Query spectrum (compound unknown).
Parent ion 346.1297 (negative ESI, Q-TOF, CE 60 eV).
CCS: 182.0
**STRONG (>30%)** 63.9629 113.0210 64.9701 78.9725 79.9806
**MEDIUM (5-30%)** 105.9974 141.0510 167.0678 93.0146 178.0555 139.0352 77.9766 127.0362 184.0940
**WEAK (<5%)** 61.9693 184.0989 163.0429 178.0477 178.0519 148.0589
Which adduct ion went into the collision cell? [M-H]-
Molecule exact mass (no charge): 347.1367
Determine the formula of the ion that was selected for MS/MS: C16H22F2NO3S-
Annotate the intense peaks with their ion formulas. 113.0210 C6H3F2-, 64.9701 HO2S-, 63.9629 O2S-
Fragment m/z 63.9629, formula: O2S-
Loss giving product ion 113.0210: C10H19NO3S
Elemental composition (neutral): C16H23F2NO3S
Total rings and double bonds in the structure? 5
Identify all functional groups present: sulfonamide; benzene ring; aryl fluoride
Compound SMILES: CC(CCc1ccc(F)c(F)c1)NS(=O)(=O)CC1CCOCC1
Which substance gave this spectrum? N-[4-(3,4-difluorophenyl)butan-2-yl]-1-(oxan-4-yl)methanesulfonamide
